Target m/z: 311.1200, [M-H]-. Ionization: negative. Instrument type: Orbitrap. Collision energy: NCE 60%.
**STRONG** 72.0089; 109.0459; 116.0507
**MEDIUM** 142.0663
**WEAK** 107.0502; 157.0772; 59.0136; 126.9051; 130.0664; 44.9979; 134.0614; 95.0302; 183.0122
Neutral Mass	312.1274
Fragments	142.0663 C10H8N-, 116.0507 C8H6N-, 109.0459 C7H6F-, 72.0089 C2H2NO2-
Diagnostic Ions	59.0136 = acetate or sugar cross-ring ion
Formula	C18H17FN2O2
Groups	carboxylic acid; secondary amine; benzene ring; indole; aryl fluoride
Name	N-(2-fluorobenzyl)tryptophan
Smiles	O=C(O)C(Cc1c[nH]c2ccccc12)NCc1ccccc1F
